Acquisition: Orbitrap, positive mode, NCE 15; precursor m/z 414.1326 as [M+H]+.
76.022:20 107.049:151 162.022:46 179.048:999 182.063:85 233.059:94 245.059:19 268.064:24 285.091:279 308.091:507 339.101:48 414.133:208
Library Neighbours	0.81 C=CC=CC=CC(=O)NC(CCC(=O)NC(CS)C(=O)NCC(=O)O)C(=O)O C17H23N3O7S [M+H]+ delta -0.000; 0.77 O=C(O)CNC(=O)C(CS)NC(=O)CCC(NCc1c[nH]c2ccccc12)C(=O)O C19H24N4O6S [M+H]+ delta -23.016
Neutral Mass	413.1257
Formula	C17H23N3O7S
Fragments	339.101 C15H19N2O5S+; 308.091 C10H18N3O6S+; 285.091 C12H17N2O4S+; 233.059 C8H13N2O4S+; 182.063 C9H12NOS+; 179.048 C5H11N2O3S+; 162.022 C5H8NO3S+; 107.049 C7H7O+
Class	Carboxylic acids and derivatives
Smiles	NC(CCC(=O)NC(CSCc1ccc(O)cc1)C(=O)NCC(=O)O)C(=O)O
Name	S-(4-Hydroxybenzyl)glutathione
Reported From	Gastrodia elata
